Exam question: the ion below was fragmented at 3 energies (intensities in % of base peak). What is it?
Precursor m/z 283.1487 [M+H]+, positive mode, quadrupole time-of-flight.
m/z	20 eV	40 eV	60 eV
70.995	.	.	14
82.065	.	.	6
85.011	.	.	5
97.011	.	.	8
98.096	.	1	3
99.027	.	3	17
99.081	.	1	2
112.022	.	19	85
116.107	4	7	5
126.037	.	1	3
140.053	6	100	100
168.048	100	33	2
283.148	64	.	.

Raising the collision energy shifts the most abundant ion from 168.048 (C8H10NOS+) to 140.053 (C7H10NS+).
Fragments	168.048 C8H10NOS+; 140.053 C7H10NS+; 112.022 C5H6NS+
Formula	C14H22N2O2S
Smiles	Cc1nc(CCCC(=O)N2CCC(CCO)C2)cs1
